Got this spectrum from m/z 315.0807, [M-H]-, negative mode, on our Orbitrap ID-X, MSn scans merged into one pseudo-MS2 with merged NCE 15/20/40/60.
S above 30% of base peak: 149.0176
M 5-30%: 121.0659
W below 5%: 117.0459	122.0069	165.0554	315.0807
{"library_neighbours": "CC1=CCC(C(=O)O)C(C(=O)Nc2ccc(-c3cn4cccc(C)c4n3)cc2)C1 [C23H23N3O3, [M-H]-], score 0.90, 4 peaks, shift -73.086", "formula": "C16H16N2O3S", "smiles": "c1ccc2nc(NC(=O)C3CC(C)=CCC3C(=O)O)sc2c1"}
